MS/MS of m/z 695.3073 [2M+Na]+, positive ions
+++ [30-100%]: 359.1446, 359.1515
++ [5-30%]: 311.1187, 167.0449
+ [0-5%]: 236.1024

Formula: C19H20N4O2
Instrument: Bruker timsTOF Pro 2
Collision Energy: 20/40/60 eV combined
Ccs: 289.7
